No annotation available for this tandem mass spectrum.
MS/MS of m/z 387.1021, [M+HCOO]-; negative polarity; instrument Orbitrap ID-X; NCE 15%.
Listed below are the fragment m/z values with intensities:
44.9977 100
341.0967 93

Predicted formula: C18H18N2O3S
Give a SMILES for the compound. COc1ccc(C(C)NC(=O)c2ccc3ncsc3c2)cc1OC
